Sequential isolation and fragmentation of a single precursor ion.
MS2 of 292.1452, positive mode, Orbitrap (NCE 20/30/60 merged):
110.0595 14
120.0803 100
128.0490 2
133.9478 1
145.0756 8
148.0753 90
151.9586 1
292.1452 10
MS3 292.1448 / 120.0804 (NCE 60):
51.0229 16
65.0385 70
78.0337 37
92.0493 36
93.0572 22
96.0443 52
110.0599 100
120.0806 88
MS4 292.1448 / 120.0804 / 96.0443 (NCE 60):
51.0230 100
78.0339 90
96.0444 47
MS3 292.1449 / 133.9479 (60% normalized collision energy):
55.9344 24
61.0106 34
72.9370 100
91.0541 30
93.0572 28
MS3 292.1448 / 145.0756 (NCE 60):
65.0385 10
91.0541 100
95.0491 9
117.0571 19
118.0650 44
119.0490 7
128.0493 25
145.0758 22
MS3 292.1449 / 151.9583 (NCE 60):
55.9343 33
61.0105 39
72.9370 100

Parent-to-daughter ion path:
C18H18N3O+, minus C10H8N2O gives C8H10N+
C18H18N3O+, minus C9H9NO gives C9H9N2+
Question: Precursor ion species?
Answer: [M+H]+
Question: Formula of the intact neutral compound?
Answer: C18H17N3O
Question: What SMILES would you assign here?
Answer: O=C(CCCc1ccccn1)Nc1cnc2ccccc2c1
